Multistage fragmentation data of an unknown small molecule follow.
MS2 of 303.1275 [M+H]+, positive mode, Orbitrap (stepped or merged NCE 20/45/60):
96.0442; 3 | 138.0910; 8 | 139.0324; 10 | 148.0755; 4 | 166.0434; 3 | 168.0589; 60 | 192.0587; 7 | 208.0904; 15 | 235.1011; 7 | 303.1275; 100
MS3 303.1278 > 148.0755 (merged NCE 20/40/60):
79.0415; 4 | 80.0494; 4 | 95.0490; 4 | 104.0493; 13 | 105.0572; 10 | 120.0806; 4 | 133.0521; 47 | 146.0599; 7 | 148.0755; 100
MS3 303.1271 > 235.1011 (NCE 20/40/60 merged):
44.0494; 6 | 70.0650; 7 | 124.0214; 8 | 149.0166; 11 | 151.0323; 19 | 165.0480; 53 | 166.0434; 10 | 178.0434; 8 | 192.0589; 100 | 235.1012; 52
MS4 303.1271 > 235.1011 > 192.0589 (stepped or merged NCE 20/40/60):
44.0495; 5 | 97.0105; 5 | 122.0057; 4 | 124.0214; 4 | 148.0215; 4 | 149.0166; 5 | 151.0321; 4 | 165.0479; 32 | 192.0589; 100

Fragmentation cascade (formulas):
C15H19N4OS+ -(C6H9N3S)-> C9H10NO+
1. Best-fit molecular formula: C15H18N4OS
2. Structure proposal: CSc1nc(C)cc(N2CC(COc3cccnc3)C2)n1
3. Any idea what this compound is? 4-methyl-2-(methylsulfanyl)-6-{3-[(pyridin-3-yloxy)methyl]azetidin-1-yl}pyrimidine
